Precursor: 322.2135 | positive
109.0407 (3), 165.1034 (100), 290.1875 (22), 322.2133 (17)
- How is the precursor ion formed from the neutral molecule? [M+H]+
- Computed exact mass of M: 321.2052
- Which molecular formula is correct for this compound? C17H27N3O3
- Losses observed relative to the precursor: CH4O (methanol) to 290.1875
- Annotated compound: methyl 2-[5-methyl-1-(2-methylpropyl)-1H-pyrazole-4-amido]cyclohexane-1-carboxylate
- SMILES: COC(=O)C1CCCCC1NC(=O)c1cnn(CC(C)C)c1C
- Which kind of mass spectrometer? Bruker timsTOF Pro 2
- Collision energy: 20 eV
- CCS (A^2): 181.5
